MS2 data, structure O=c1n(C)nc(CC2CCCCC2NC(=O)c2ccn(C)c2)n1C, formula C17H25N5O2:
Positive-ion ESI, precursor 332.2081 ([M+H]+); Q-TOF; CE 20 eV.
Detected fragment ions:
108.045(100)
332.209(47)
251.151(16)
208.146(12)
Ion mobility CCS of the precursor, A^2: 183.5
